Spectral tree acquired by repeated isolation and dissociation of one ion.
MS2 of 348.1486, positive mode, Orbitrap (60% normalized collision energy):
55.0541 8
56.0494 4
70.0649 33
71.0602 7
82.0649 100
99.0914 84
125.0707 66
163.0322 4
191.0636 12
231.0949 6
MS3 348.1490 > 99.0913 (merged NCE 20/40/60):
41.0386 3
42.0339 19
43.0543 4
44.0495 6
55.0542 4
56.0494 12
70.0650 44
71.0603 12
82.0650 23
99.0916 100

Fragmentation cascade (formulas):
C16H22N5O2S+ -(C11H11N3O2S)-> C5H11N2+
Question: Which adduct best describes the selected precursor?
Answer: [M+H]+
Question: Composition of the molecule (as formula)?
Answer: C16H21N5O2S
Question: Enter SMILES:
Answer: N(C(N)=O)C1CCN(CC(=O)Nc2sc3c(c2C#N)CCCC3)C1
